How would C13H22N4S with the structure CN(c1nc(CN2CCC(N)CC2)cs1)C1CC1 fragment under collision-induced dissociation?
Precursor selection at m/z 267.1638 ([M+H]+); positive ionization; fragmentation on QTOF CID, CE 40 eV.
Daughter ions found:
    68.050:23
    70.066:20
    70.996:17
    85.011:17
    95.061:18
    100.022:40
    107.074:14
    112.022:33
    126.038:69
    133.077:76
    134.084:65
    136.022:35
    138.038:46
    151.033:31
    152.041:45
    167.064:100
CCS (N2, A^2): 163.2
